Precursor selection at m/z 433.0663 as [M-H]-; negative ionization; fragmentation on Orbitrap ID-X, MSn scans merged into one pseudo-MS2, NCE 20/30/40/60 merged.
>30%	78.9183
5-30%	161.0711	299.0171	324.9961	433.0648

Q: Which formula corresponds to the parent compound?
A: C22H19BrN4O
Q: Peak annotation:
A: 324.9961 C16H10BrN2O-; 299.0171 C15H12BrN2-; 161.0711 C9H9N2O-; 78.9183 Br-
Q: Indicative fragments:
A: 78.9183 = bromide
Q: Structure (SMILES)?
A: O=C(CCc1c(-c2ccc(Br)cc2)nc2ccccn12)NCc1cccnc1
Q: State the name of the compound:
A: 3-[2-(4-BROMOPHENYL)IMIDAZO[1,2-A]PYRIDIN-3-YL]-N-[(PYRIDIN-3-YL)METHYL]PROPANAMIDE
